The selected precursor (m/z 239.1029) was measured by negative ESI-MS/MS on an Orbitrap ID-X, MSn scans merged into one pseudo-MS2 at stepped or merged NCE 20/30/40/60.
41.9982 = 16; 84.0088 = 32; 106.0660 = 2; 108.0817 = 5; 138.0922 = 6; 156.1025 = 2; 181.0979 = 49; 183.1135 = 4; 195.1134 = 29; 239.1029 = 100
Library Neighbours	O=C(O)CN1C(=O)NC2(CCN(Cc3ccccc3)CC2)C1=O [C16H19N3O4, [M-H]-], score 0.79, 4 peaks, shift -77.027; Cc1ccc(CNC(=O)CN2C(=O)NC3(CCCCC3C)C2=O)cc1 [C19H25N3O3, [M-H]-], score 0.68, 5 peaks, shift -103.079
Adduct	[M-H]-
Candidate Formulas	C12H17FN2S (+2.2 ppm), C9H18F2N2OS (-2.6 ppm), C11H16N2O4 (-3.5 ppm), C11H19ClF2O (+3.9 ppm), C10H19F2O2P (+4.6 ppm); 6 CHNOPSFCl formulas within 5 ppm
Formula	C11H16N2O4
Fragments	195.1134 C10H15N2O2-, 181.0979 C9H13N2O2-, 84.0088 C3H2NO2-
Diagnostic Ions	41.9982 = cyanate
Smiles	CN1C(=O)N(CC(=O)O)C(=O)C12CCCCC2
